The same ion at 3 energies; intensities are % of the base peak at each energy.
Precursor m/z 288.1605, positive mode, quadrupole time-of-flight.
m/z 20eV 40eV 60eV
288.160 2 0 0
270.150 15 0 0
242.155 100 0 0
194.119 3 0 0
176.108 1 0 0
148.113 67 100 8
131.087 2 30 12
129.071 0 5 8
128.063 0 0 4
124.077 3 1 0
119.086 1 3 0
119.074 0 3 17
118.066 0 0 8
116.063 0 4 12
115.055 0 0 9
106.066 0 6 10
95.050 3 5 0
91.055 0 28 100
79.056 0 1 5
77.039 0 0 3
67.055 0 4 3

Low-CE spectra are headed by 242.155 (C16H20NO+); high-CE spectra are headed by 91.055 (C7H7+).
Q: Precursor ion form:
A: [M+H]+
Q: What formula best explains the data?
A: C17H21NO3
Q: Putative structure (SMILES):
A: CCC(CNC(=O)C1CC=CC1)(C(=O)O)c1ccccc1
